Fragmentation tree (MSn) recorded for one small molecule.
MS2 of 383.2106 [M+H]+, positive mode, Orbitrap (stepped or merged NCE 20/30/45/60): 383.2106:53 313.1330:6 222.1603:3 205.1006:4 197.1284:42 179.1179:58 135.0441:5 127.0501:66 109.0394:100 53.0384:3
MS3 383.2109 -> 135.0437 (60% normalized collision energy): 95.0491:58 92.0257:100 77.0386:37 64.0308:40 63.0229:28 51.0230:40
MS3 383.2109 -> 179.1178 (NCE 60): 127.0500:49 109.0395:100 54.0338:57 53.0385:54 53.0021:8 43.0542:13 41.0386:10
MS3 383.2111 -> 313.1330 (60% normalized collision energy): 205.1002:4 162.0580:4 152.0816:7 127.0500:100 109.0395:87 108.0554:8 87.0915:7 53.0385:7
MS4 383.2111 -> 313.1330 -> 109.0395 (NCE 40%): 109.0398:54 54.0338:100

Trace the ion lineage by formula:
C18H31N4O3S+ -(C8H16N2O2S)-> C10H15N2O+
C18H31N4O3S+ -(C5H10)-> C13H21N4O3S+ -(C8H16N2O2S)-> C5H5N2O+
1. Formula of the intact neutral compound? C18H30N4O3S
2. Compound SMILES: CCC(CC)n1nc(C(=O)N2CCN(C3CCS(=O)(=O)C3)CC2)cc1C
